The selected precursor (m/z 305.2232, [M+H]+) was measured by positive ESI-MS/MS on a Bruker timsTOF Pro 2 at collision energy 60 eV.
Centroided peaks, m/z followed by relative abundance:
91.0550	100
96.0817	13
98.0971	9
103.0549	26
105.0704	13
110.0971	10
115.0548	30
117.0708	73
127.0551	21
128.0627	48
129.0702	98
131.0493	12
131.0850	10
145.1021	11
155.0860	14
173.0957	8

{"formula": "C18H28N2O2", "smiles": "C1CCN(CCC(=O)NCC)CC1(CO)Cc1ccccc1"}
